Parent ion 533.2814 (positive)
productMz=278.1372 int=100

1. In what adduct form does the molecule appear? [2M+Na]+
2. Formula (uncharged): C13H21NO4
3. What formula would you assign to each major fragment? 278.1372 C13H21NNaO4+
4. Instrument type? Bruker timsTOF Pro 2
5. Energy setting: 40 eV
6. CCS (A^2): 215.1
